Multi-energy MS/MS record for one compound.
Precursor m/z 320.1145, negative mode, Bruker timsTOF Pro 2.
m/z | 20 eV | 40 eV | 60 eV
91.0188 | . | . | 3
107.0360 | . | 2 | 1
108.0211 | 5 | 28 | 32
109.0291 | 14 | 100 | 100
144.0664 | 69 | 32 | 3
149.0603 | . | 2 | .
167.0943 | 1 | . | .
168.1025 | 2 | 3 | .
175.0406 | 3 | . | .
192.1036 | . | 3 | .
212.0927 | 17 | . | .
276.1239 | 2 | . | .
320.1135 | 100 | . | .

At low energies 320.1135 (C16H18NO6-) dominates the spectrum; 109.0291 (C6H5O2-) does so at high energies.
1. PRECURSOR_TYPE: [M-H]-
2. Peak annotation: 212.0927 C10H14NO4-, 144.0664 C6H10NO3-, 109.0291 C6H5O2-, 108.0211 C6H4O2-
3. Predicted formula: C16H19NO6
4. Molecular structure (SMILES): CC1Oc2ccccc2OC1C(=O)NC1(C(=O)O)CCOCC1
